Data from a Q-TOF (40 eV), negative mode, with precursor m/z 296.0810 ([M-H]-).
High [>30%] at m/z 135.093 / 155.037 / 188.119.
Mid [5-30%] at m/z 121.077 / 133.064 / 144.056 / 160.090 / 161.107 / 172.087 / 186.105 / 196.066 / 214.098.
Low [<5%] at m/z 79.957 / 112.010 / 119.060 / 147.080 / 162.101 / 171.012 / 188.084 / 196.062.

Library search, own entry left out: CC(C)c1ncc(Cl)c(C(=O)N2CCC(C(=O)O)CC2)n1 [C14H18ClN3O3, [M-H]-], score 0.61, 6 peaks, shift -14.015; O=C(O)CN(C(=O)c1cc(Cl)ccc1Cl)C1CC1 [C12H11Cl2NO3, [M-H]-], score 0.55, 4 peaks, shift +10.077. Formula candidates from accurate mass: C13H16ClN3O3 (+0.9 ppm), C12H16N3O4P (+1.5 ppm), C8H17Cl2N7O (+3.7 ppm), C9H20N3O4PS (-9.9 ppm); 36 CHNOPSFCl formulas within 10 ppm. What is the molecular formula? C13H16ClN3O3. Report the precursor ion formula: C13H15ClN3O3-. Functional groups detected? carboxylic acid, amide, pyrrolidine, pyrimidine, aryl chloride. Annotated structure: CC(C)c1ncc(Cl)c(C(=O)N2CCCC2C(=O)O)n1. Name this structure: (2R)-1-[5-chloro-2-(propan-2-yl)pyrimidine-4-carbonyl]pyrrolidine-2-carboxylic acid.
